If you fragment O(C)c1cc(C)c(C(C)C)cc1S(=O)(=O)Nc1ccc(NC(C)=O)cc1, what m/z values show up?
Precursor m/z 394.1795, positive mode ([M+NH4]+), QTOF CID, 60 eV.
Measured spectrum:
above 30% of base peak: 108.0684 [C6H8N2+]
5-30%: 107.0604 [C6H7N2+], 150.0794 [C8H10N2O+]
below 5%: 80.0495, 105.0705 [C8H9+]
CCS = 200.0
